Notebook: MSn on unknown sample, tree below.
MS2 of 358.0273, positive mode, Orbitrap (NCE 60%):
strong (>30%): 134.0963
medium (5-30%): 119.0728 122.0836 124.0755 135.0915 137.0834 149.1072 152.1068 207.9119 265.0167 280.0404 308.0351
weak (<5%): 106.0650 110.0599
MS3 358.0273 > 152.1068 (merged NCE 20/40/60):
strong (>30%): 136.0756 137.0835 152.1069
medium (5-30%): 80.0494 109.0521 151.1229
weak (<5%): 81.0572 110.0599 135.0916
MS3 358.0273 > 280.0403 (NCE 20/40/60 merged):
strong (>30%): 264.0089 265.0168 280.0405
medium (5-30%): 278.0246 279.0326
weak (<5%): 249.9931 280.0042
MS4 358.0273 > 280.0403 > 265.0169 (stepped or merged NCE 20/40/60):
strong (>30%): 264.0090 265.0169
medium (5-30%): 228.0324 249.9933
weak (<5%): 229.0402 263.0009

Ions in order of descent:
C15H15Cl3N3O+ -(C2H3ClO)-> C13H12Cl2N3+ -(CH3)-> C12H9Cl2N3+
1. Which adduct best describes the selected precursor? [M+H]+
2. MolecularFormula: C15H14Cl3N3O
3. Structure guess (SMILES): Cc1ccnc(C(C)C)c1NC(=O)c1cc(Cl)c(Cl)nc1Cl
